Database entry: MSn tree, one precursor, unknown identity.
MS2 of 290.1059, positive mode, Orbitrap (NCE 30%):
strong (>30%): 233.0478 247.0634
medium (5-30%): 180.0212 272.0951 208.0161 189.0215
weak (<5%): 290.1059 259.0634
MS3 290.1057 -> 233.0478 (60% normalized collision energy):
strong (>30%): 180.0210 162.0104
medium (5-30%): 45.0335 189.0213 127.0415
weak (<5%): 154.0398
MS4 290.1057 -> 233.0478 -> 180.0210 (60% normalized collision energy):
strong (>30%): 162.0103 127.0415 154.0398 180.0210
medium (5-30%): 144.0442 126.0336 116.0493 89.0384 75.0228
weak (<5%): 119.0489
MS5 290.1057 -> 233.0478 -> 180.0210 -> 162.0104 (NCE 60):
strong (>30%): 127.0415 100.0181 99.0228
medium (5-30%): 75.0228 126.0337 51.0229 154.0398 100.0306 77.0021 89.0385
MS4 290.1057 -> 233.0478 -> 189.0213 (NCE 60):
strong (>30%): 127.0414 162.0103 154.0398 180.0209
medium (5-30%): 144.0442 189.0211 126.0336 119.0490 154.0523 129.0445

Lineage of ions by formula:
C15H17ClN3O+ -(C3H7N)-> C12H10ClN2O+ -(C3H3N)-> C9H7ClNO+ -(H2O)-> C9H5ClN+
C15H17ClN3O+ -(C3H7N)-> C12H10ClN2O+ -(C2H4O)-> C10H6ClN2+
{"adduct": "[M+H]+", "formula": "C15H16ClN3O", "smiles": "CN1CCN(C(=O)c2cc(Cl)c3ccccc3n2)CC1"}
